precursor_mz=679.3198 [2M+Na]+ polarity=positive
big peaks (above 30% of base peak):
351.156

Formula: C16H20N6O2
Instrument: Bruker timsTOF Pro 2
Collision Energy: 40 eV
Ccs: 254.8
